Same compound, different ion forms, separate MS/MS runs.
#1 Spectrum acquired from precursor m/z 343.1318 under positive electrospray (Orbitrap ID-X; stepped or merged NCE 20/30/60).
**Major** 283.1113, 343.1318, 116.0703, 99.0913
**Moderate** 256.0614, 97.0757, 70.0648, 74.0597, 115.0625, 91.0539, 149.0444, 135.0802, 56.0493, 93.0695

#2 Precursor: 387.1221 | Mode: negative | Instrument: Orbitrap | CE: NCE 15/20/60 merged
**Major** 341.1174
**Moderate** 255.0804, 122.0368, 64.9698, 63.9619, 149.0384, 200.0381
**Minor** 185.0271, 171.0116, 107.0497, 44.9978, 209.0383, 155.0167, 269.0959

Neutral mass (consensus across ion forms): 342.1245 from 343.1318 as [M+H]+, 342.1239 from 387.1221 as [M+HCOO]-
Empirical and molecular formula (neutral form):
C15H22N2O5S
Determine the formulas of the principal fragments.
from the [M+HCOO]- precursor, 341.1174 C15H21N2O5S-; 255.0804 C11H15N2O3S-; 149.0384 C4H9N2O2S-; 64.9698 HO2S-; 63.9619 O2S-
Structure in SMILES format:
COc1ccc(C)cc1S(=O)(=O)N1CCN(CCC(=O)O)CC1
